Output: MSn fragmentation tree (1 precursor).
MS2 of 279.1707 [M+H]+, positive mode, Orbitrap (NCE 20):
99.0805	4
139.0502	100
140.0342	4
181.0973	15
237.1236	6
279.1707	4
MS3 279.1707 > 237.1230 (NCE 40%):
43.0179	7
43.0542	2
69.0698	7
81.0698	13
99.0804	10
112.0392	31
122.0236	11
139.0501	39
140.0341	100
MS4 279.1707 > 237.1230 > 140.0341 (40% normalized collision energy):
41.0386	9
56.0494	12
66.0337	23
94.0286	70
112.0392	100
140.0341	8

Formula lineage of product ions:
C15H23N2O3+ -(C3H6)-> C12H17N2O3+
Q: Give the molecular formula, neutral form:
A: C15H22N2O3
Q: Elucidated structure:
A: c1ccc(C(=O)NC2(C)CCOCC2)nc1OC(C)C
